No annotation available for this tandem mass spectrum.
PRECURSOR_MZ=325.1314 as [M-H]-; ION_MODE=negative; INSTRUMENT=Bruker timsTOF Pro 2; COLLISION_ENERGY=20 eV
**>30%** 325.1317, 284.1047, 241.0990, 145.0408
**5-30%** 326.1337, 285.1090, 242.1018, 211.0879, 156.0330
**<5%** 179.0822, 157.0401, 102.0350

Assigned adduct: [M-H]-. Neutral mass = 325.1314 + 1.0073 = 326.1387 Da.
Mass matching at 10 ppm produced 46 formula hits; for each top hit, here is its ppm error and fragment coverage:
C10H18N10OS +0.3 ppm, 85%
C17H18N4O3 +2.4 ppm, 89%
C9H22N6O5S +4.4 ppm, 74%
C12H19ClN8O +5.0 ppm, 89%
C11H19N8O2P +5.6 ppm, 89%
Equal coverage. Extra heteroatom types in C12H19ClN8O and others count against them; C17H18N4O3 stands (+2.4 ppm, RDBE 11).
Taking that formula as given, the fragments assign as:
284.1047 C15H14N3O3-, loss of acetonitrile (C2H3N)
241.0990 C14H13N2O2-, loss of C3H4N2O
211.0879 C13H11N2O-, loss of C4H6N2O2
156.0330 C9H4N2O-, loss of C8H13N2O2
145.0408 C8H5N2O-, loss of C9H12N2O2
102.0350 C7H4N-, loss of C10H13N3O3
Interpreted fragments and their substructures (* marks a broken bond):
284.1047 *c1cccc(C(=O)NC(c2nc(*)no2)C2CCOCC2)c1
241.0990 *C(NC(=O)c1cccc(C#N)c1)C1CCOCC1
156.0330 *C(*)NC(=O)c1cccc(C#N)c1
145.0408 *NC(=O)c1cccc(C#N)c1
So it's c1(C)noc(C(NC(=O)c2cccc(C#N)c2)C2CCOCC2)n1, which fits C17H18N4O3.
